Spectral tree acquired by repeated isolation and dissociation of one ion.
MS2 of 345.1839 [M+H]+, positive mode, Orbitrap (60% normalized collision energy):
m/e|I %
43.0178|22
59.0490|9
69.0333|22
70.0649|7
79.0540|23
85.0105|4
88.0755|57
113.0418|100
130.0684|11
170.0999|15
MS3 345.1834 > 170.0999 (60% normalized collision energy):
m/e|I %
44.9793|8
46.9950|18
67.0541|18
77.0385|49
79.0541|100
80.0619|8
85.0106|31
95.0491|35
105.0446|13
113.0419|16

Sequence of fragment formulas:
C16H29N2O4S+ -(C7H13NO4)-> C9H16NS+
{"formula": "C16H28N2O4S", "smiles": "CC(=O)OC(C)(C)C(=O)NCC1(N2CCOCC2)CCSCC1"}
